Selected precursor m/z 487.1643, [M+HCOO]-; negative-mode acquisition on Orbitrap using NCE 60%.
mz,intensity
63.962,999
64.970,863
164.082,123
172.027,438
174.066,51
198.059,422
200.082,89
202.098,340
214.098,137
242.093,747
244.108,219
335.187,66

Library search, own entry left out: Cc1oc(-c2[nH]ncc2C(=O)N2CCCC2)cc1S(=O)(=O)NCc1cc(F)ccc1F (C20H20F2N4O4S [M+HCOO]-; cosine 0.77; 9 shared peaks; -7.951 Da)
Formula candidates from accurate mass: C25H23ClN6 (-2.7 ppm), C22H26N4O4S (-3.1 ppm), C17H29ClF6N2S (+3.8 ppm); 111 CHNOPSFCl formulas within 5 ppm
What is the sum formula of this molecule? C22H26N4O4S
MS2 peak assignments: 242.093 C13H12N3O2-, 64.970 HO2S-, 63.962 O2S-
Which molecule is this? 2-METHYL-N-(3-PHENYLPROPYL)-5-[4-(PYRROLIDINE-1-CARBONYL)-1H-PYRAZOL-5-YL]FURAN-3-SULFONAMIDE
What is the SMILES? Cc1oc(-c2[nH]ncc2C(=O)N2CCCC2)cc1S(=O)(=O)NCCCc1ccccc1
